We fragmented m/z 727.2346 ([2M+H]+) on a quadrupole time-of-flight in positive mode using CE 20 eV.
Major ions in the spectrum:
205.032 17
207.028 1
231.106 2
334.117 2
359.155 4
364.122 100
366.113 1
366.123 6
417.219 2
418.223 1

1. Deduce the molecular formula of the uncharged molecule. C18H21NO5S
2. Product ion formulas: 364.122 C18H22NO5S+, 205.032 C11H9O2S+
3. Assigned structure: COc1ccc2sc(C(=O)N(CC(=O)O)C3CCOCC3)c(C)c2c1
